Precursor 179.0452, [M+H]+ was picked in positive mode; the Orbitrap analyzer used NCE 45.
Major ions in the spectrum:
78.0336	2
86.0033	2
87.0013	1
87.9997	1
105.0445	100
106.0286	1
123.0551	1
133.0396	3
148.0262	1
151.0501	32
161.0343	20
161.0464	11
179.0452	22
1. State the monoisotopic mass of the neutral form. 178.0378
2. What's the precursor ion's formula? C8H7N2O3+
3. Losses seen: H2O (water) to 161.0343, CO (carbon monoxide) to 151.0501
4. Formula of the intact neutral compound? C8H6N2O3
5. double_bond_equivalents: 7
6. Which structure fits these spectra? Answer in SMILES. O=C(O)c1cccc2[nH]c(=O)[nH]c12
